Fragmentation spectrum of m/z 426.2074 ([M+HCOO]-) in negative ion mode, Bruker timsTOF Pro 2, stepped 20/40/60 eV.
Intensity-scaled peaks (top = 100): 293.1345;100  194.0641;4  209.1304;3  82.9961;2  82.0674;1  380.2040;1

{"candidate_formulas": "C19H31N3O3S (+1.5 ppm), C16H29F2N3O5 (+4.4 ppm), C16H33Cl2N5O (+7.8 ppm); 46 CHNOPSFCl formulas within 10 ppm", "formula": "C19H31N3O3S", "smiles": "CC(C)CC(NC(=O)N1CCCC(O)(CC(=O)N(C)C)C1)c1cccs1", "name": "3-[(dimethylcarbamoyl)methyl]-3-hydroxy-N-[3-methyl-1-(thiophen-2-yl)butyl]piperidine-1-carboxamide"}
